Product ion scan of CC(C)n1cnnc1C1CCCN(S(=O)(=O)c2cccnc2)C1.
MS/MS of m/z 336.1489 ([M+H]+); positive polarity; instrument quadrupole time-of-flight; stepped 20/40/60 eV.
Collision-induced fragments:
strong (>30%): 151.099 [C7H11N4+] 294.102 [C12H16N5O2S+] 336.150 [C15H22N5O2S+]
medium (5-30%): 96.056 [C4H6N3+] 122.072 [C6H8N3+] 123.067
weak (<5%): 80.050 [C5H6N+] 83.073 [C5H9N+]
CCS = 175.9
